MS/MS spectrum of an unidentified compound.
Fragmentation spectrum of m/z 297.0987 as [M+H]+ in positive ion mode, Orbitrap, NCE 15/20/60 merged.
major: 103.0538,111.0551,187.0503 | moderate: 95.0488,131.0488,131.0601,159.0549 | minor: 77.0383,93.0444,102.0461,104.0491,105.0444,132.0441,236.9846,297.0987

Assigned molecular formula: C15H12N4O3
Compound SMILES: O=C(Cc1n[nH]c(=O)c2ccccc12)Nc1ccc[nH]c1=O
